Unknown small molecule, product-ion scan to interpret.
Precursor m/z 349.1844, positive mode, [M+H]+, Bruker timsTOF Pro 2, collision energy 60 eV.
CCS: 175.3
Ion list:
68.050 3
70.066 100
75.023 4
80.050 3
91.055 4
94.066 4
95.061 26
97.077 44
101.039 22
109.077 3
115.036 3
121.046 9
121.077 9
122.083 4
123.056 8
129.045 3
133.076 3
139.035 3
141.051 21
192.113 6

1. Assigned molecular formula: C18H22F2N4O
2. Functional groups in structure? urea, benzene ring, pyrrolidine, pyrazole, aryl fluoride
3. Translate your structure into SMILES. CC(NC(=O)N1CCCC1Cc1ccnn1C)c1cccc(F)c1F
